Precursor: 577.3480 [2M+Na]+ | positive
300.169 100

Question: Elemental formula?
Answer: C15H23N3O2
Question: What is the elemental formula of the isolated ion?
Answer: C30H46N6NaO4+
Question: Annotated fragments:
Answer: 300.169 C15H23N3NaO2+
Question: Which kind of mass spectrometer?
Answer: Bruker timsTOF Pro 2
Question: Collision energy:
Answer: stepped 20/40/60 eV
Question: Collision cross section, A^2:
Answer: 250.9
